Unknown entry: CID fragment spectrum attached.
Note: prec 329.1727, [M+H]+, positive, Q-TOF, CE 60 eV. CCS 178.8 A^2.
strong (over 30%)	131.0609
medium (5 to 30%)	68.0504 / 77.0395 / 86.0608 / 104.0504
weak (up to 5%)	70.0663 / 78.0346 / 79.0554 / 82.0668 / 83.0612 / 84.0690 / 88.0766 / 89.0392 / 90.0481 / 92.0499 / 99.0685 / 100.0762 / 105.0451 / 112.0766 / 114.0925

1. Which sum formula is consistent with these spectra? C16H20N6O2
2. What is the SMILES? O=C(Cc1ccc(-n2cnnn2)cc1)N1CC2OCCN(C)C2C1
